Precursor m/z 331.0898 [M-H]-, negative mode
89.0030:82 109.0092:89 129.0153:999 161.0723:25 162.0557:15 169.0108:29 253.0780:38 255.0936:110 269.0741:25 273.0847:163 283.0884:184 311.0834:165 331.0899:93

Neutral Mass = 332.0972
Formula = C17H14F2N2O3
Precursor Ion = C17H13F2N2O3-
Rdbe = 11
Smiles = O=C(COc1cc(F)ccc1F)Nc1ccc2c(c1)CCC(=O)N2
Instrument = Bruker timsTOF Pro 2
Collision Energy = stepped 20/40/60 eV
Ccs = 192.0
